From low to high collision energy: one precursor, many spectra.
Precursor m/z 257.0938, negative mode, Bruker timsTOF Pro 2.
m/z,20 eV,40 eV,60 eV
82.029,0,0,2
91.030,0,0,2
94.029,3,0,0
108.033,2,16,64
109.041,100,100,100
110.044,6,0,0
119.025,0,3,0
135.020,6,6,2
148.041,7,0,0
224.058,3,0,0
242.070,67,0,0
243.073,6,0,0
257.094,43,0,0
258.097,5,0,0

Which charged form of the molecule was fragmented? [M-H]-
What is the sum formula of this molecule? C14H14N2O3
Annotated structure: C(=O)(Nc1cnccc1O)C(OC)c1ccccc1
